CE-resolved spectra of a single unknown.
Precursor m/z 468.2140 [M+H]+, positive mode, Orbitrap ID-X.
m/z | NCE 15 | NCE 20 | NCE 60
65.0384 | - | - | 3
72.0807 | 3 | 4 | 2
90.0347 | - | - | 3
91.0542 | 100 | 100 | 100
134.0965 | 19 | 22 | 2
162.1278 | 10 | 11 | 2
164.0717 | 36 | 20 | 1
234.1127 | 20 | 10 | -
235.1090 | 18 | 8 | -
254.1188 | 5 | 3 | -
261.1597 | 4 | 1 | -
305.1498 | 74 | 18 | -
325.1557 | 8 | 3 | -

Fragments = 305.1498 C16H21N2O4+, 235.1090 C9H16FN2O4+, 234.1127 C13H16NO3+, 164.0717 C6H11FNO3+, 162.1278 C11H16N+, 91.0542 C7H7+
Formula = C22H30FN3O7
Smiles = C(=O)(CC(NC(=O)C(C)NC(=O)C(NC(=O)OCc1ccccc1)C(C)C)C(=O)CF)OC
